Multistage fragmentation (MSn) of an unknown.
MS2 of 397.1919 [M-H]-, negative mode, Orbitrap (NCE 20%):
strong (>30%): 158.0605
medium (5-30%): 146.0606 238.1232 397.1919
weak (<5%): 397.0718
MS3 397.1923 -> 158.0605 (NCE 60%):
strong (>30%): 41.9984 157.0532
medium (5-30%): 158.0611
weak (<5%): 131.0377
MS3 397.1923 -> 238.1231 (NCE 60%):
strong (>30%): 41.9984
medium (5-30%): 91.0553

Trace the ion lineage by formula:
C26H25N2O2- -(C16H17NO)-> C10H8NO-
C26H25N2O2- -(C10H9NO)-> C16H16NO-
FORMULA: C26H26N2O2
SMILES: CC(NC(=O)C(Cc1ccccc1)Cc1ccccc1)c1ccc2c(c1)CC(=O)N2
